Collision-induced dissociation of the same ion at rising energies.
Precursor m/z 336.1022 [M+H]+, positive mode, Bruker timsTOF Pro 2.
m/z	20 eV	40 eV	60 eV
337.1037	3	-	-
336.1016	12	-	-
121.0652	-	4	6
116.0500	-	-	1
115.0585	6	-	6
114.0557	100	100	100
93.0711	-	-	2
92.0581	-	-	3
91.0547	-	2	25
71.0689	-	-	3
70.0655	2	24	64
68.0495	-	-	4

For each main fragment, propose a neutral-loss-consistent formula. 114.0557 C5H8NO2+; 91.0547 C7H7+; 70.0655 C4H8N+
Which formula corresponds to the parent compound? C15H17N3O4S
Enter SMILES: COc1ccccc1Cc1nnc(SCCN2CCOC2=O)o1
